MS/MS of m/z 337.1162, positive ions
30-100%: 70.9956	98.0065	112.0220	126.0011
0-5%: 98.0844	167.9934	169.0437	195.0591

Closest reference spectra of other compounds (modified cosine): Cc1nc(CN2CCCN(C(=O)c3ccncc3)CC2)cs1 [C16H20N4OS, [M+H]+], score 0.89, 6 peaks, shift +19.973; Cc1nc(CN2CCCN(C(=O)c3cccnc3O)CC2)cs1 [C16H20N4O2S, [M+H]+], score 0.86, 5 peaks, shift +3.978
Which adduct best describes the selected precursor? [M+H]+
Neutral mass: 336.1079
Formula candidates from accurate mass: C13H21ClN2O6 (+0.3 ppm), C15H20N4OS2 (+3.2 ppm), C16H17FN2O5 (-9.6 ppm); 82 CHNOPSFCl formulas within 10 ppm
Elemental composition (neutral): C15H20N4OS2
SMILES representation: Cc1nc(CN2CCCN(C(=O)c3cnc(C)s3)CC2)cs1
What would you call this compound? 1-[(2-methyl-1,3-thiazol-4-yl)methyl]-4-(2-methyl-1,3-thiazole-5-carbonyl)-1,4-diazepane
Which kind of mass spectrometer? Bruker timsTOF Pro 2
Collision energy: 60 eV
CCS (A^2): 175.7
